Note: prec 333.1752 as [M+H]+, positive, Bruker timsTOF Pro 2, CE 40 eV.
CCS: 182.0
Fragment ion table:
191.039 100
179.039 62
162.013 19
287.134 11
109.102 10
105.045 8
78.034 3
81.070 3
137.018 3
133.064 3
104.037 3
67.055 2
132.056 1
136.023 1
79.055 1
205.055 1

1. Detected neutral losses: C2H6O (ethanol) to 287.134
2. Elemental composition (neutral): C17H24N4OS
3. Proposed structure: CCOC(CCNc1nnc(-c2ccccn2)s1)C1CCCC1
